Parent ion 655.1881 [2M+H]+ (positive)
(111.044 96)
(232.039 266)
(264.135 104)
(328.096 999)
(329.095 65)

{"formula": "C13H17N3O5S", "fragments": "328.096 C13H18N3O5S+", "name": "4-[(2,5-dimethylfuran-3-yl)sulfonyl]-2-(5-methyl-1,3,4-oxadiazol-2-yl)morpholine", "smiles": "Cc1cc(S(=O)(=O)N2CCOC(c3nnc(C)o3)C2)c(C)o1", "instrument": "Bruker timsTOF Pro 2", "collision_energy": "stepped 20/40/60 eV", "ccs": "234.7"}
